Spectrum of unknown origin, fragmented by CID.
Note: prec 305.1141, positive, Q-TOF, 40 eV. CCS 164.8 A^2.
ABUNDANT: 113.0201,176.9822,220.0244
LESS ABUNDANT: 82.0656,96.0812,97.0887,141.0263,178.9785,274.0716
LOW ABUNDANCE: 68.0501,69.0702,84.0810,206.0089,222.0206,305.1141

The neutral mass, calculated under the [M+H]+ assumption, is 305.1141 - 1.0073 = 304.1068 Da.
Q: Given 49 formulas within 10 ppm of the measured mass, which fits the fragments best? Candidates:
C16H20N2S2 +0.1 ppm, 91%
C15H16N2O5 +3.0 ppm, 91%
C13H18F2N2O2S +3.7 ppm, 97%
C10H17ClN6O3 +5.8 ppm, 91%
C16H17FN2OS +7.4 ppm, 97%
Fragment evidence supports C13H18F2N2O2S and C16H17FN2OS equally; accepted formula C13H18F2N2O2S at +3.7 ppm with RDBE 5.
Working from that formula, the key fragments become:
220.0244 C8H8F2NO2S+, loss of C5H11N
176.9822 C6H3F2O2S+, loss of C7H16N2
113.0201 C6H3F2+, loss of C7H16N2O2S
96.0812 C6H10N+, loss of C7H9F2NO2S
82.0656 C5H8N+, loss of C8H11F2NO2S
Matched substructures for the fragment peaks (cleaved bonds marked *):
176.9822 *S(=O)(=O)c1ccc(F)c(F)c1
113.0201 *c1ccc(F)c(F)c1
96.0812 *CC1CCCN(*)C1
82.0656 *C1CCCN(*)C1
Conclusion: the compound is c1(F)cc(S(=O)(=O)N2CCCC(CNC)C2)ccc1F, formula C13H18F2N2O2S.
